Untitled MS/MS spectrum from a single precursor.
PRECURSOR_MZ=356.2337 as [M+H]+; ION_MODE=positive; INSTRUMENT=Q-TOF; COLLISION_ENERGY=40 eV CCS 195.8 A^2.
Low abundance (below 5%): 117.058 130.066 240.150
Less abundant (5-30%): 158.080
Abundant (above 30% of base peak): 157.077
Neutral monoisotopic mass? 355.2260. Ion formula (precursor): C21H30N3O2+. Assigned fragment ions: 240.150 C15H18N3+; 157.077 C10H9N2+. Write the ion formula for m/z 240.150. C15H18N3+. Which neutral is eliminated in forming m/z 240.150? C6H12O2. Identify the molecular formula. C21H29N3O2. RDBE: 9. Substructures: tertiary amine, benzene ring, piperidine, pyrazole. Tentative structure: N1(Cc2ccn(-c3ccccc3)n2)CCC(OCC2CCCCO2)CC1.
